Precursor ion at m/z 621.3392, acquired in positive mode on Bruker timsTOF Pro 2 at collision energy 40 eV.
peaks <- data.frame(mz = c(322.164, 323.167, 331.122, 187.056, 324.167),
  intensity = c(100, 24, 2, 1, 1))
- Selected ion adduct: [2M+Na]+
- Neutral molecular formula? C16H21N5O
- Note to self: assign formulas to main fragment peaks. 322.164 C16H21N5NaO+
- SMILES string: CC(C)c1ccccc1NC(=O)NC1CCCn2ncnc21
- What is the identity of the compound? 1-[2-(propan-2-yl)phenyl]-3-{5H,6H,7H,8H-[1,2,4]triazolo[1,5-a]pyridin-8-yl}urea
